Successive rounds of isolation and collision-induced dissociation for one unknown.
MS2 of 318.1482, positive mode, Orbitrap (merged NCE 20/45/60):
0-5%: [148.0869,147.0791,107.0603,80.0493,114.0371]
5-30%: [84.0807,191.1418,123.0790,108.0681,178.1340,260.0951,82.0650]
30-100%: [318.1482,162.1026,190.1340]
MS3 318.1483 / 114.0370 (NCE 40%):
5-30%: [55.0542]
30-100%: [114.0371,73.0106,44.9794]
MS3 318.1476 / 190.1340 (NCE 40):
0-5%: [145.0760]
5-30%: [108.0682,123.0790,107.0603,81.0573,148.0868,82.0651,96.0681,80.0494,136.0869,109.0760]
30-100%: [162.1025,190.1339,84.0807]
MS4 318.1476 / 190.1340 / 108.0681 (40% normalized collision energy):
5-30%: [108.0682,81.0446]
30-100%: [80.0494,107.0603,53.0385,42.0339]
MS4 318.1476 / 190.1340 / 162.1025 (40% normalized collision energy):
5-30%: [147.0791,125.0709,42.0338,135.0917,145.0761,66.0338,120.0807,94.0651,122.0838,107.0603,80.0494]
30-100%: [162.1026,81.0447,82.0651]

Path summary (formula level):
C16H21ClN5+, minus C5H5ClN2 gives C11H16N3+, minus C5H8N gives C6H8N2+
C16H21ClN5+, minus C5H5ClN2 gives C11H16N3+, minus C2H4 gives C9H12N3+
What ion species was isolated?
[M+H]+
What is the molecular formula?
C16H20ClN5
Enter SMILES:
Cc1cc(CNc2ccc(Cl)cn2)nc(N2CCCCC2)n1
